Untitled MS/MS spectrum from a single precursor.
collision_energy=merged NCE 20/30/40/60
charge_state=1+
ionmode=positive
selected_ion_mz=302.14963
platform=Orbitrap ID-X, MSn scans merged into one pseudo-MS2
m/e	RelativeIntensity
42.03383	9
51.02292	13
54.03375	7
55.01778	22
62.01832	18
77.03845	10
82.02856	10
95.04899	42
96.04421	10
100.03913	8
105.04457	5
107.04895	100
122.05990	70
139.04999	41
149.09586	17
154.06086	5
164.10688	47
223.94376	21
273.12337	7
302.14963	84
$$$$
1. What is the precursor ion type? [M+H]+
2. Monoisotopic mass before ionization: 301.1426
3. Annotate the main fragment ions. 164.10688 C10H14NO+; 149.09586 C10H13O+; 139.04999 C6H7N2O2+; 122.05990 C7H8NO+; 107.04895 C7H7O+; 95.04899 C6H7O+; 77.03845 C6H5+; 42.03383 C2H4N+
4. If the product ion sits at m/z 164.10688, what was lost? C6H6N2O2
5. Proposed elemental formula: C16H19N3O3
6. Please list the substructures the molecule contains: amide, methoxy, benzene ring, pyrimidine
7. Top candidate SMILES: CCCOc1ccc(CNC(=O)c2cnc(OC)nc2)cc1
8. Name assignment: 2-METHOXY-N-[(4-PROPOXYPHENYL)METHYL]PYRIMIDINE-5-CARBOXAMIDE
